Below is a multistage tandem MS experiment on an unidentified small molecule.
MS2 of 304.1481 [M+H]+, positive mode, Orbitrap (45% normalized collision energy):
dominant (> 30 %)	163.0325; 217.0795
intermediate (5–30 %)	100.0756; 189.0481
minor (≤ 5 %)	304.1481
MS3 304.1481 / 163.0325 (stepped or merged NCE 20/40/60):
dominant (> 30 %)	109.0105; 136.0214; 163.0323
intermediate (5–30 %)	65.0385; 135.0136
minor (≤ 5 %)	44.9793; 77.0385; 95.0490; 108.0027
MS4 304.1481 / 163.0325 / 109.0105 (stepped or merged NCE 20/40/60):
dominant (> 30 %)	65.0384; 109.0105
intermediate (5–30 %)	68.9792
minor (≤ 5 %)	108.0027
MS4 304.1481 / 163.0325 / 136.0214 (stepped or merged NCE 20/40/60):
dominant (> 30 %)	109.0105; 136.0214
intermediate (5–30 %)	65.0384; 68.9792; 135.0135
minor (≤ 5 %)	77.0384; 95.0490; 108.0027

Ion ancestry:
C16H22N3OS+, minus C8H15NO gives C8H7N2S+, minus C2H2N2 gives C6H5S+
C16H22N3OS+, minus C8H15NO gives C8H7N2S+, minus CHN gives C7H6NS+
Give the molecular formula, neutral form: C16H21N3OS. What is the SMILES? OC1CCN(C2CCN(c3nc4ccccc4s3)CC2)C1. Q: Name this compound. 1-[1-(1,3-Benzothiazol-2-yl)piperidin-4-yl]pyrrolidin-3-ol.
